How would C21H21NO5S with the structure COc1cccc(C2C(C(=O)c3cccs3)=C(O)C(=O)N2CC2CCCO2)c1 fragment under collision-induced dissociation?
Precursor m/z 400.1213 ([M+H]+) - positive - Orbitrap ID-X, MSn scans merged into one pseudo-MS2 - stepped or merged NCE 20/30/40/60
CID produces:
67.054 0.06 = C5H7+; 85.065 0.12 = C5H9O+; 110.990 1.00 = C5H3OS+; 148.075 0.05 = C9H10NO+; 203.053 0.12; 205.050 0.06; 232.061 0.08 = C12H10NO4+; 255.047 0.05 = C15H11O2S+; 270.113 0.05 = C16H16NO3+; 271.042 0.45 = C15H11O3S+; 288.123 0.05 = C16H18NO4+; 298.107 0.04 = C17H16NO4+; 316.118 0.25 = C17H18NO5+; 334.128 0.09; 382.110 0.05 = C21H20NO4S+; 400.121 0.17 = C21H22NO5S+
